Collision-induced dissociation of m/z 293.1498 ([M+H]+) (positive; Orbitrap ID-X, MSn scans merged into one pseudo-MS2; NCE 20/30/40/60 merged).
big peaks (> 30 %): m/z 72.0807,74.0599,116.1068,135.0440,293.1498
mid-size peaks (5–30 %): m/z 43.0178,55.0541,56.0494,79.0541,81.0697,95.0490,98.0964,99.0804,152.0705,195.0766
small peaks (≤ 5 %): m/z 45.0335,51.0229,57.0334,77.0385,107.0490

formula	C15H20N2O4
smiles	CC1CC(NC(=O)NCc2cccc(C(=O)O)c2)C(C)O1
